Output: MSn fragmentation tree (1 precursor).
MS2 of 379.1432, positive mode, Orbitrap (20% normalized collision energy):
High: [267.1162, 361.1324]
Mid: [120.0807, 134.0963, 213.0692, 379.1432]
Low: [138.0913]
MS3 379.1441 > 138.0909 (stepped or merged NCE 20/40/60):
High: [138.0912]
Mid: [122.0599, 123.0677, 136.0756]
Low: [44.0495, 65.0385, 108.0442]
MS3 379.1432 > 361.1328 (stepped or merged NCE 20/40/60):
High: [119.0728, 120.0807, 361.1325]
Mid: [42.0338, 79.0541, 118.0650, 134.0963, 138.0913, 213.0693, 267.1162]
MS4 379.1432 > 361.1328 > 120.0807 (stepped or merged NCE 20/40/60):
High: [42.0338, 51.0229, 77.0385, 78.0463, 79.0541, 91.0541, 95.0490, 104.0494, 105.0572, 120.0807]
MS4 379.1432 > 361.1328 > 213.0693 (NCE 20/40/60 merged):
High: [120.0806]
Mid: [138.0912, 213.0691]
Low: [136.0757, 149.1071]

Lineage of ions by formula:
C17H23N4O4S+ -(H2O)-> C17H21N4O3S+ -(C9H11N3O3S)-> C8H10N+
C17H23N4O4S+ -(H2O)-> C17H21N4O3S+ -(C8H8N2O)-> C9H13N2O2S+
ADDUCT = [M+H]+
FORMULA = C17H22N4O4S
SMILES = c1ccc(S(=O)(=O)N2CCCC(n3cc(C(=O)O)cn3)C2)cc1N(C)C
